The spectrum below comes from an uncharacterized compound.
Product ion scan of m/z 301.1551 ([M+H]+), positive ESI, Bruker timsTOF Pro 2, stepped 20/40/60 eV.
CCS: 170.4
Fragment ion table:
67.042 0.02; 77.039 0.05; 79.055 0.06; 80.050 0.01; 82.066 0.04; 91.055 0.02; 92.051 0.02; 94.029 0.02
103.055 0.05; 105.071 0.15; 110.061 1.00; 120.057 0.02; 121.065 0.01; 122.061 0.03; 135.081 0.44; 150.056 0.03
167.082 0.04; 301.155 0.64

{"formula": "C17H20N2O3", "smiles": "c1(OC)ccccc1C(C)NC(=O)COc1ccc(C)nc1"}
